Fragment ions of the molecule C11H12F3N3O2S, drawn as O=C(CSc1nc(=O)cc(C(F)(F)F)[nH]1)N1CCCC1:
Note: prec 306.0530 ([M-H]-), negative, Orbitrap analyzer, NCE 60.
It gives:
**>30%** 206.983 / 163.011 / 166.977 / 160.996 / 57.975 [CNS-]
**5-30%** 207.991 / 234.978 / 41.998 [CNO-] / 92.995
**<5%** 70.983 / 155.005 / 135.017 [C4H2F3N2-]
